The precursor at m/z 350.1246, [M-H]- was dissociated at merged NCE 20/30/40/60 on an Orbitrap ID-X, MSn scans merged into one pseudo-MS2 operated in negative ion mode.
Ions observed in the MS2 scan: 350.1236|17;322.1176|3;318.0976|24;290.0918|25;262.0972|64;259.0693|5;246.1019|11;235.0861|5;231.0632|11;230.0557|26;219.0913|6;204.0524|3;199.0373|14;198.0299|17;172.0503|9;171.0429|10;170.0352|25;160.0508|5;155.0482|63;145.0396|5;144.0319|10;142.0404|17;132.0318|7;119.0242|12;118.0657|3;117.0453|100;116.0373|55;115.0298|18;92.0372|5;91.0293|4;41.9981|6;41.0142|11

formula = C18H17N5O3
fragments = 318.0976 C17H12N5O2-, 259.0693 C11H9N5O3-, 41.9981 CNO-
neutral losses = CH4O (methanol) to 318.0976
smiles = COC(=O)C(Cc1ccccc1)NC(=O)c1cccc(-n2cnnn2)c1
